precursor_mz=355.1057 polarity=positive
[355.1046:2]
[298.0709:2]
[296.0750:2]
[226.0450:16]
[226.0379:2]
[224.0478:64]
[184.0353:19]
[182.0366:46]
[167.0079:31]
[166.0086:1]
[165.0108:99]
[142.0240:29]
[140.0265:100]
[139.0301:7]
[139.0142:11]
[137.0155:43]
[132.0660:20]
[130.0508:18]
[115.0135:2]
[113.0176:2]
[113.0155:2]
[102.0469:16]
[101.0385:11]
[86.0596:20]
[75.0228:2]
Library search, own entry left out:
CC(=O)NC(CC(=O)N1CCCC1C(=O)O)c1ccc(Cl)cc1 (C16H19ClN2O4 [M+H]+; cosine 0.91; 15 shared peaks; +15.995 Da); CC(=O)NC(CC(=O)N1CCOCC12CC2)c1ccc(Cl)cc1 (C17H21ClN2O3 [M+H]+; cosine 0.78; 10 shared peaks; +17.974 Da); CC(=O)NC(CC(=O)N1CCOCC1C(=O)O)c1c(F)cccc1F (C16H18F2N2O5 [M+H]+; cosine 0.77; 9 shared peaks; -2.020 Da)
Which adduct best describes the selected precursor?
[M+H]+
Neutral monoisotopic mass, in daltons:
354.0982
Possible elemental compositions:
C16H19ClN2O5 (+0.5 ppm), C14H15FN4O6 (+2.4 ppm), C12H12F2N8O3 (-4.6 ppm); 112 CHNOPSFCl formulas within 10 ppm
Formula:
C16H19ClN2O5
List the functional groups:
carboxylic acid; amide; benzene ring; morpholine; aryl chloride
SMILES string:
c1(C(CC(=O)N2CCOCC2C(=O)O)NC(C)=O)ccc(Cl)cc1
Instrument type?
Bruker timsTOF Pro 2
Which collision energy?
stepped 20/40/60 eV
Collision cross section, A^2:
183.6
